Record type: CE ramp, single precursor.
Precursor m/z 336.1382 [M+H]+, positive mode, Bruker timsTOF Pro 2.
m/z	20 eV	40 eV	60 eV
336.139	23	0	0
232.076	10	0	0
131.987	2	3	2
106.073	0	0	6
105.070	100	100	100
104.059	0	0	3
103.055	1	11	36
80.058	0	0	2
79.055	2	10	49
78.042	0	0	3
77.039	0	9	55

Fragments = 105.070 C8H9+; 103.055 C8H7+; 79.055 C6H7+; 77.039 C6H5+
Formula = C16H21N3O3S
Smiles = O=S(=O)(CC1CCCC1)c1nnc(O)n1CCc1ccccc1
